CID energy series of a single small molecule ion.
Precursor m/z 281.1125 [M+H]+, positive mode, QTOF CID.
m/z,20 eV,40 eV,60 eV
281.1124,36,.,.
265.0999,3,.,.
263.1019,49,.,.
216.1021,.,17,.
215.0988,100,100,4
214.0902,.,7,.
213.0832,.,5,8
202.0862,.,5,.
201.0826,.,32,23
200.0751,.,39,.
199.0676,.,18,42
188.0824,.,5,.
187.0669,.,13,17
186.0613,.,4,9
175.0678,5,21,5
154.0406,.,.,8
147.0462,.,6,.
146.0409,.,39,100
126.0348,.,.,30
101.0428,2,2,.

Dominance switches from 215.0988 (C13H12FN2+) to 146.0409 (C9H5FN+) across the collision energy range.
- Which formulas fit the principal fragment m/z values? 263.1019 C14H16FN2S+; 215.0988 C13H12FN2+; 201.0826 C12H10FN2+; 200.0751 C12H9FN2+; 199.0676 C12H8FN2+; 187.0669 C11H8FN2+; 175.0678 C10H8FN2+; 146.0409 C9H5FN+
- Best-fit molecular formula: C14H17FN2OS
- Structure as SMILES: CSCC(C)(O)CNc1ccc2ccc(F)cc2n1
